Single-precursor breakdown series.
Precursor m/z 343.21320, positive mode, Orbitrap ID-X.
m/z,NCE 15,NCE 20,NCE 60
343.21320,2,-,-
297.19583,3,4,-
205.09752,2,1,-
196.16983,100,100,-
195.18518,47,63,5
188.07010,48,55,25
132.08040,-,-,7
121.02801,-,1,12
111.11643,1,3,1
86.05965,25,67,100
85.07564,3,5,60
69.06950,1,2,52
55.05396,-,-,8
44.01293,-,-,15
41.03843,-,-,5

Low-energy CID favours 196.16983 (C12H22NO+), whereas high-energy CID favours 86.05965 (C4H8NO+).
- Which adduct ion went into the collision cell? [M+H]+
- Major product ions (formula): 196.16983 C12H22NO+, 86.05965 C4H8NO+, 69.06950 C5H9+, 44.01293 CH2NO+
- Based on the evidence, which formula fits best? C19H26N4O2
- What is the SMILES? CC1CCCC(NC(=O)CCCn2nnc3ccccc3c2=O)C1C
